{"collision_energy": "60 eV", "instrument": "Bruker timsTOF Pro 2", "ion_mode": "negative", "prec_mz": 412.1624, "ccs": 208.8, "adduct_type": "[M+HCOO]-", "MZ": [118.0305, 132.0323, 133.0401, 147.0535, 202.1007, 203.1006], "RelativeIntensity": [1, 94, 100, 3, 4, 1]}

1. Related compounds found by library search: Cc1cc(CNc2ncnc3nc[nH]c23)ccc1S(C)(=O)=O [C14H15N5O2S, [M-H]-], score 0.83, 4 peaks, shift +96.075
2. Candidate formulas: C19H21N5O3 (-0.7 ppm), C14H22ClN9O (+1.7 ppm), C16H30FNO3S2 (-2.5 ppm), C9H22ClF4N9 (+5.2 ppm), C14H27ClFN5OS (+9.0 ppm); 58 CHNOPSFCl formulas within 10 ppm
3. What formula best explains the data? C19H21N5O3
4. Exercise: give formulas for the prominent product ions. 133.0401 C7H5N2O-
5. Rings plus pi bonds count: 12
6. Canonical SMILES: COc1ccc(CNC(=O)N2CCN(c3nc4ccccc4o3)CC2)cn1
